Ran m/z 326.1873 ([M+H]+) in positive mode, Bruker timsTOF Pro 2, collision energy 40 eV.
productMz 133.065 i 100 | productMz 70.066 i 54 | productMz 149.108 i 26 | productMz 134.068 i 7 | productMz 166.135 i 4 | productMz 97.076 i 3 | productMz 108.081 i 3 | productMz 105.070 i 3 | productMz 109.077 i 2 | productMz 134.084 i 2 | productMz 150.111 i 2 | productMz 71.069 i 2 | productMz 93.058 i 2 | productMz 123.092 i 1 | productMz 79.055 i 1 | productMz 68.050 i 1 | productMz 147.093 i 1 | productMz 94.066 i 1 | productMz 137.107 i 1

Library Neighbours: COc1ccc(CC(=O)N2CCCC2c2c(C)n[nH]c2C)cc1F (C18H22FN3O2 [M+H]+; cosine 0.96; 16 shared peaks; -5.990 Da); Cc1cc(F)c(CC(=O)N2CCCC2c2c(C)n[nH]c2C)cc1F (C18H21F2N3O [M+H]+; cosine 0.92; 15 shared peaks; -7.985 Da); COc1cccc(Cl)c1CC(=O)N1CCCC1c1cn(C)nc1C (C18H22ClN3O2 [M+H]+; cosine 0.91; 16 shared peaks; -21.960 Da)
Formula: C19H23N3O2
Fragments: 166.135 C9H16N3+; 149.108 C9H13N2+; 133.065 C9H9O+; 70.066 C4H8N+
Smiles: c1(C)n[nH]c(C)c1C1CCCN1C(=O)Cc1ccc2c(c1)CCO2
